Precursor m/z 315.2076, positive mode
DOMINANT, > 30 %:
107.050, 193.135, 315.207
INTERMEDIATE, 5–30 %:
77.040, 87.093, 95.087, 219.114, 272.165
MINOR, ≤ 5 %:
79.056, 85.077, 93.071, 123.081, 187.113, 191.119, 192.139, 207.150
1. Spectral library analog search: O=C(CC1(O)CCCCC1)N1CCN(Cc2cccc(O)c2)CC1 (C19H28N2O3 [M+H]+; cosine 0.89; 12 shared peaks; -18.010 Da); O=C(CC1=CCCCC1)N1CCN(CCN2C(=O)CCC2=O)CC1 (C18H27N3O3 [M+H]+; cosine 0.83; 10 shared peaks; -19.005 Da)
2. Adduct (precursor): [M+H]+
3. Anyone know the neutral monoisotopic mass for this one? 314.1994
4. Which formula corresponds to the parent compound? C19H26N2O2
5. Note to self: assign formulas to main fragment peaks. 193.135 C11H17N2O+; 107.050 C7H7O+; 95.087 C7H11+
6. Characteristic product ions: 77.040 = phenyl
7. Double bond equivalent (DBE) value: 8
8. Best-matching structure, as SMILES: O=C(CC1=CCCCC1)N1CCN(Cc2cccc(O)c2)CC1
9. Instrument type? Bruker timsTOF Pro 2
10. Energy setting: stepped 20/40/60 eV
11. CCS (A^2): 183.7
